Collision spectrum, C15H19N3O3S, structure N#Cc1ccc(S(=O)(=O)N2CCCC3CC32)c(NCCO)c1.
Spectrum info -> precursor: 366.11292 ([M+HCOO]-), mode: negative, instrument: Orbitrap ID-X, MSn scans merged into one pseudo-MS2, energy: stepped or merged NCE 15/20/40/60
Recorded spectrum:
over 30% at m/z 320.10741 [C15H18N3O3S-].
5 to 30% at m/z 44.99777 / 63.96229 [O2S-] / 64.97017 [HO2S-] / 102.03496 [C7H4N-] / 131.06155 [C8H7N2-] / 148.01021 [C7H4N2S-] / 159.00234 [C8H3N2S-] / 159.05645 [C9H7N2O-] / 160.04373 [C6H10NO2S-] / 161.07208 [C9H9N2O-] / 225.03385 [C9H9N2O3S-].
